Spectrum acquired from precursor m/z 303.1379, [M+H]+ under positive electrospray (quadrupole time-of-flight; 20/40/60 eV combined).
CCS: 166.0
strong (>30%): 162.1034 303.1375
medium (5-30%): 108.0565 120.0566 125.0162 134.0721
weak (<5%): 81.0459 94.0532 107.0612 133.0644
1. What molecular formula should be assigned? C16H19ClN4
2. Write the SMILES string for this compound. Clc1ccccc1CNC1CCCN(c2cccnn2)C1
3. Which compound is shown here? N-[(2-chlorophenyl)methyl]-1-(pyridazin-3-yl)piperidin-3-amine
